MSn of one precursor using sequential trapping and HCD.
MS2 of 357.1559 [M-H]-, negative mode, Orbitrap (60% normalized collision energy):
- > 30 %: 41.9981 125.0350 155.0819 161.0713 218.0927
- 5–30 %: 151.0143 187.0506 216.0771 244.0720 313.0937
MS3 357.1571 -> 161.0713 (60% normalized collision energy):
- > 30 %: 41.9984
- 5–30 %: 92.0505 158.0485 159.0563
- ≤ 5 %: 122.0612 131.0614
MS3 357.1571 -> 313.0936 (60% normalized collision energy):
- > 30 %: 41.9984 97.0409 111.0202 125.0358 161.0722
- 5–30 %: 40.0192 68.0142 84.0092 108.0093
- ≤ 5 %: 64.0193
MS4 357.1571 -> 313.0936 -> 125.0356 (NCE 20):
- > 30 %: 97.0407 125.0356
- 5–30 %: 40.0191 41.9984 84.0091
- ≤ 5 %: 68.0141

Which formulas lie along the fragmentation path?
C18H21N4O4- -(C9H12N2O3)-> C9H9N2O-
C18H21N4O4- -(C3H8)-> C15H13N4O4- -(C10H8N2O2)-> C5H5N2O2-
Question: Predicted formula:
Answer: C18H22N4O4
Question: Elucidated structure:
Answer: CCC1(CC)NC(=O)N(CC(=O)Nc2ccc3c(c2)C(=O)NCC3)C1=O
